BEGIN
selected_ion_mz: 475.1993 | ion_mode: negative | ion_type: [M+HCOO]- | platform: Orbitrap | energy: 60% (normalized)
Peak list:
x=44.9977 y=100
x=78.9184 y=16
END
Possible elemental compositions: C24H34Cl2F2 (+1.2 ppm), C16H35ClN4O5S (-1.3 ppm), C25H26N4O3 (+1.4 ppm); 70 CHNOPSFCl formulas within 5 ppm
Provide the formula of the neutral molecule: C25H26N4O3
What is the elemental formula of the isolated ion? C26H27N4O5-
Assigned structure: COc1cccc(N2CC(C(=O)N3CCC(c4ccc5cccnc5n4)CC3)CC2=O)c1
